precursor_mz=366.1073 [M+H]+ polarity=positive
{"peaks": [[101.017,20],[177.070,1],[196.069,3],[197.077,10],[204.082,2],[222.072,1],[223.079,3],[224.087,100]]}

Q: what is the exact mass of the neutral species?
365.0998
Identify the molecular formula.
C20H16FN3OS
Major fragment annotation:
224.087 C15H11FN+; 223.079 C15H10FN+; 101.017 C3H5N2S+
Enter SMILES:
c12ccccc1c(CCC(=O)Nc1nccs1)c(-c1ccc(F)cc1)[nH]2
Instrument:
Bruker timsTOF Pro 2
Collision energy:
40 eV
CCS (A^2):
180.4
